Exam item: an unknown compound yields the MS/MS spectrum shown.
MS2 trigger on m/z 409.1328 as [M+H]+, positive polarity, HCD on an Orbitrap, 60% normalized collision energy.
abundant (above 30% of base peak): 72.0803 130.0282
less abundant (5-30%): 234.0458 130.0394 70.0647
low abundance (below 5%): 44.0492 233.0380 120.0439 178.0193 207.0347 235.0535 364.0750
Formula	C21H20N4O3S
Smiles	CN(C)CCN(C(=O)c1ccc(C#N)cc1)c1nc2cc3c(cc2s1)OCCO3
